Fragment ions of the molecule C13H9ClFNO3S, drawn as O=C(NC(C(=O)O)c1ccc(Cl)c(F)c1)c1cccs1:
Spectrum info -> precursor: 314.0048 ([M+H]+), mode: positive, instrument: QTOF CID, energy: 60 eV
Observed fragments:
30-100%: 110.9903
5-30%: 82.9964
